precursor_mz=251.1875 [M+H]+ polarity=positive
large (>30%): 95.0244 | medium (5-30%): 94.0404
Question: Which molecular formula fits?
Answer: C13H22N4O
Question: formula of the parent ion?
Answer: C13H23N4O+
Question: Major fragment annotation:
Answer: 95.0244 C4H3N2O+, 94.0404 C4H4N3+
Question: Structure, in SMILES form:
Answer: CC1CCCN(CCCNC(=O)c2cc[nH]n2)C1
Question: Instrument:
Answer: Bruker timsTOF Pro 2
Question: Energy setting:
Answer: 60 eV
Question: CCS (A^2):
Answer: 157.0
